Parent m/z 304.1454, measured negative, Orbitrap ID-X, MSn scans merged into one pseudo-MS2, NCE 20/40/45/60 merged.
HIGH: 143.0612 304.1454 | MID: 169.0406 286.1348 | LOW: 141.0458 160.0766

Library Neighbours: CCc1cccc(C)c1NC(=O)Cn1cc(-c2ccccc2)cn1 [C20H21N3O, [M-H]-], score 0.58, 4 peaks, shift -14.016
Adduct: [M-H]-
Neutral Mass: 305.1528
Formula: C19H19N3O
Precursor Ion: C19H18N3O-
Fragments: 286.1348 C19H16N3-; 169.0406 C10H5N2O-; 143.0612 C9H7N2-
Groups: amide, benzene ring, pyridine
Smiles: Cc1cc(C)c(NC(=O)c2cc3ccccc3nc2N)c(C)c1
